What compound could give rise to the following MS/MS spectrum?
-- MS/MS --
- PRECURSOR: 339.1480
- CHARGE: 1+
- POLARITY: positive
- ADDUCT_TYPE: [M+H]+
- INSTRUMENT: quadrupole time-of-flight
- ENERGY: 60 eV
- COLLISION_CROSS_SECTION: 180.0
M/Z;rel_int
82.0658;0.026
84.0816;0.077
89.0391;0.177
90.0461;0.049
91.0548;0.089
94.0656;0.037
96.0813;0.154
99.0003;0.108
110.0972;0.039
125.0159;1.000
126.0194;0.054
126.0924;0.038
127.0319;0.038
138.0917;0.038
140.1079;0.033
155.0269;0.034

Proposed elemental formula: C17H23ClN2O3
Inferred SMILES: N1(C(=O)COc2cccc(Cl)c2C)CCCC(CCC(N)=O)C1
